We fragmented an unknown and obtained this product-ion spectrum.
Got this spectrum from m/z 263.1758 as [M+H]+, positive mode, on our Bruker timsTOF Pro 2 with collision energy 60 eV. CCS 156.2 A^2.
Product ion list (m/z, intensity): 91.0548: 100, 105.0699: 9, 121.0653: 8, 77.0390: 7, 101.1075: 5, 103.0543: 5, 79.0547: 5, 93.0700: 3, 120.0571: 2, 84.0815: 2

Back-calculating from [M+H]+, 263.1758 - 1.0073 yields a neutral mass of 262.1685 Da.
Got 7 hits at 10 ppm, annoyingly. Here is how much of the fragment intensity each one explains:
C8H22N8S -1.1 ppm, 5%
C15H22N2O2 +1.5 ppm, 27%
C12H23FN2O3 -2.9 ppm, 4%
C10H23ClN6 +4.8 ppm, 9%
C8H19FN8O +7.4 ppm, 7%
Preferred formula C15H22N2O2 -- +1.5 ppm, RDBE 6, strongest fragment support.
Identify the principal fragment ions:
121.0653 C8H9O+, loss of C7H14N2O
105.0699 C8H9+, loss of C7H14N2O2
101.1075 C5H13N2+, loss of C10H10O2
91.0548 C7H7+, loss of C8H16N2O2; benzyl/tropylium
77.0390 C6H5+, loss of C9H18N2O2; phenyl
Which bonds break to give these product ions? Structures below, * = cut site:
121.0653 *Cc1ccccc1OC
105.0699 *CCc1ccccc1*
101.1075 *N1CCCNCC1
91.0548 *Cc1ccccc1*
Identity: 1-(1,4-diazepan-1-yl)-3-(2-methoxyphenyl)propan-1-one, C15H22N2O2, structure COc1ccccc1CCC(=O)N1CCCNCC1.
